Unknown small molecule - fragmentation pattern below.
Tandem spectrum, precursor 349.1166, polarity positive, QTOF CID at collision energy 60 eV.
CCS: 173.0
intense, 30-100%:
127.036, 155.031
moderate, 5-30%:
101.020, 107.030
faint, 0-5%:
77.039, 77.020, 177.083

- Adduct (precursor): [M+H]+
- Formula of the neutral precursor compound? C18H15F3N2O2
- Candidate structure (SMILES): Cc1cc(C(=O)N2CCC(=O)N(C)c3cc(F)ccc32)c(F)cc1F
